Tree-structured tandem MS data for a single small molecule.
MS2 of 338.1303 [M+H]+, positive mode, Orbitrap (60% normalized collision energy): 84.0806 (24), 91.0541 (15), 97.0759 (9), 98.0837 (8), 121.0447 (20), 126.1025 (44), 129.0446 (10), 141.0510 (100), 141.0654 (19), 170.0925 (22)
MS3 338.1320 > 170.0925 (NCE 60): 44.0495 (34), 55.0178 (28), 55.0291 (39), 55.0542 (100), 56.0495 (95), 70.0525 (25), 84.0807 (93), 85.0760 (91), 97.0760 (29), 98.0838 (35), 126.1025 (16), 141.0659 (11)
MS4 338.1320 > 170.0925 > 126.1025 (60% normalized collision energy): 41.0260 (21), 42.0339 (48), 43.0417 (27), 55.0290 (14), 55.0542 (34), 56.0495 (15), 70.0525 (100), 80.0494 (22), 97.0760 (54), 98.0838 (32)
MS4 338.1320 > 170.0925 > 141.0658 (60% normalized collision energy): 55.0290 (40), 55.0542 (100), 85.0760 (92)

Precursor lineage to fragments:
C16H18F2N3O3+ -(C9H6F2O)-> C7H12N3O2+ -(CO2)-> C6H12N3+
C16H18F2N3O3+ -(C9H6F2O)-> C7H12N3O2+ -(CH3N)-> C6H9N2O2+
1. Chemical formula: C16H17F2N3O3
2. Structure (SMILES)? O=C(CCc1cccc(F)c1F)N1CCCC(c2n[nH]c(=O)o2)C1
